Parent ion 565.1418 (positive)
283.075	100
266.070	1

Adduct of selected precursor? [2M+H]+. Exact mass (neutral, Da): 282.0674. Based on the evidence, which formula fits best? C12H14N2O4S. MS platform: Bruker timsTOF Pro 2. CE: 20 eV. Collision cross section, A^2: 212.4.
